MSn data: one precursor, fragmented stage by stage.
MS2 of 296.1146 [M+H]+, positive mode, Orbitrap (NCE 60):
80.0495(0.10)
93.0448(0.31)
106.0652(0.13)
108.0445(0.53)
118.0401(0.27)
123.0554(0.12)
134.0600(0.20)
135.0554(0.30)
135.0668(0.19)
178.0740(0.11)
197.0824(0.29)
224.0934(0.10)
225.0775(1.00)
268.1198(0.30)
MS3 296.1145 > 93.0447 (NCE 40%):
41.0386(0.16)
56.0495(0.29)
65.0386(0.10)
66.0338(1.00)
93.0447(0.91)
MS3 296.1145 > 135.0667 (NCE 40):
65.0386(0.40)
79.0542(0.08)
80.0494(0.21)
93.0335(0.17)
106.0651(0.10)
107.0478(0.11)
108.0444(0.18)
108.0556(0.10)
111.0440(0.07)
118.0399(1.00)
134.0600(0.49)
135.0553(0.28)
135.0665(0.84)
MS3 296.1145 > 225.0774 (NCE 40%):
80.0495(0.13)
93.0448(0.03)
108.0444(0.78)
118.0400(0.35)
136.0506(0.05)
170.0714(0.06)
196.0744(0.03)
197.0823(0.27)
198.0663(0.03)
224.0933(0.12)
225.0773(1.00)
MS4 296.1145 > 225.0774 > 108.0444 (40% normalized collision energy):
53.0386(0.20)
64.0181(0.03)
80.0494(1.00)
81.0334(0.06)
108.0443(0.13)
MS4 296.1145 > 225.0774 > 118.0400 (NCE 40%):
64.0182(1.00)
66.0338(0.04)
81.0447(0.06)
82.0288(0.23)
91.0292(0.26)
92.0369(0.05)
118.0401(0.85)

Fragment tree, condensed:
C15H14N5O2+ -(C10H9N3O2)-> C5H5N2+
C15H14N5O2+ -(C9H7NO2)-> C6H7N4+
C15H14N5O2+ -(C3H5NO)-> C12H9N4O+ -(C6H3N3)-> C6H6NO+
C15H14N5O2+ -(C3H5NO)-> C12H9N4O+ -(C6H5NO)-> C6H4N3+
- what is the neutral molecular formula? C15H13N5O2
- Connectivity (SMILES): CC1Oc2ccc(Nc3ncnc4[nH]ccc34)cc2NC1=O
